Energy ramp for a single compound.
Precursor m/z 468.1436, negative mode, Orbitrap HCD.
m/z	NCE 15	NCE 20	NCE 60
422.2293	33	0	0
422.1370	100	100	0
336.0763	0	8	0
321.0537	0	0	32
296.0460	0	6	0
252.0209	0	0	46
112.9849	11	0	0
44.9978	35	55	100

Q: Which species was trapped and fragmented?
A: [M+HCOO]-
Q: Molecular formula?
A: C22H22ClN5O2
Q: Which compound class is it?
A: 1,4-benzodiazepines
Q: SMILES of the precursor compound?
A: CCNC(=O)CC1N=C(c2ccc(Cl)cc2)c2cc(OC)ccc2-n2c(C)nnc21
